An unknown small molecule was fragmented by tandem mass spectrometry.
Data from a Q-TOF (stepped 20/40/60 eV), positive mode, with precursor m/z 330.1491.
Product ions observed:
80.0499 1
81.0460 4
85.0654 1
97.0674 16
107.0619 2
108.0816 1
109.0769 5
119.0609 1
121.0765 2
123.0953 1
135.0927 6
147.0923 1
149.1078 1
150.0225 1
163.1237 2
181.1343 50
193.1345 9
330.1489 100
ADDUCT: [M+H]+
NEUTRAL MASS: 329.1409
PRECURSOR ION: C14H24N3O4S+
FRAGMENTS: 193.1345 C11H17N2O+, 181.1343 C10H17N2O+, 135.0927 C8H11N2+, 109.0769 C6H9N2+, 81.0460 C4H5N2+
FORMULA: C14H23N3O4S
RDBE: 5
GROUPS: sulfonamide, pyrazole
SMILES: CCn1nccc1C1OCCCC1CNS(=O)(=O)C1COC1
